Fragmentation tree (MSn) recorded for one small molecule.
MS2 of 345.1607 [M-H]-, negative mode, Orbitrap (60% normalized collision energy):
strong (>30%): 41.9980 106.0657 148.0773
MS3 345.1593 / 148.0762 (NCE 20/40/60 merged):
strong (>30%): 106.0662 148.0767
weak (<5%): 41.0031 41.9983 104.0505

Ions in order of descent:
C22H21N2O2-, minus C13H11NO gives C9H10NO-
formula: C22H22N2O2
name: PLpro inhibitor
smiles: CC(=O)Nc1ccc(C)c(C(=O)NC(C)c2cccc3ccccc23)c1
